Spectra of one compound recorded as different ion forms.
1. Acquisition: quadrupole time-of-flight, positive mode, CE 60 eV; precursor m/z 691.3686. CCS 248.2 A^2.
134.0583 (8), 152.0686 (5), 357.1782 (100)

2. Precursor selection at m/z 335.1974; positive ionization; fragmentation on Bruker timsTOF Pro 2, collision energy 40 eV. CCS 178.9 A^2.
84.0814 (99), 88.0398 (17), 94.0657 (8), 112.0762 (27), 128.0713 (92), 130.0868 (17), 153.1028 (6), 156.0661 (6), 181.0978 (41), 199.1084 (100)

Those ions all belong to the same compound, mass 334.1897 from 691.3686 as [2M+Na]+, 334.1901 from 335.1974 as [M+H]+.
State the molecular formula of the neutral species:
C18H26N2O4
Assigned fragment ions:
from the [M+H]+ precursor, 199.1084 C9H15N2O3+, 181.0978 C9H13N2O2+, 128.0713 C6H10NO2+, 112.0762 C6H10NO+, 84.0814 C5H10N+
Annotation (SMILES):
CC(C)c1ccccc1OCCNC(=O)N1CCCC(C(=O)O)C1
Can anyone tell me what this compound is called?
1-({2-[2-(propan-2-yl)phenoxy]ethyl}carbamoyl)piperidine-3-carboxylic acid
